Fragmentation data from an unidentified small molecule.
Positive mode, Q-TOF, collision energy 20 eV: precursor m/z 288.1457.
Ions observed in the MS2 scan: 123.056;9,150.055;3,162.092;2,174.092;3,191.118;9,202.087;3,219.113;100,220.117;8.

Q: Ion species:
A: [M+H]+
Q: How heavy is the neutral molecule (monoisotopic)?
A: 287.1382
Q: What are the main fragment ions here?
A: 219.113 C12H15N2O2+, 202.087 C12H12NO2+, 191.118 C11H15N2O+, 150.055 C8H8NO2+, 123.056 C6H7N2O+
Q: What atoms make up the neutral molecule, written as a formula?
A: C14H17N5O2
Q: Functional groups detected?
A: amide, primary amine, pyrrolidine, furan
Q: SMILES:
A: NC12CCC1CN(C(=O)c1ccc(Cn3ccnn3)o1)C2
